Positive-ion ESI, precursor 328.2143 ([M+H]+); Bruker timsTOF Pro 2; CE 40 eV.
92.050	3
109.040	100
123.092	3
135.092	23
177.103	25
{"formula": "C18H25N5O", "rdbe": "9", "smiles": "Cc1c(C(=O)NCc2ncccc2N(C)C)cnn1C1CCCC1"}
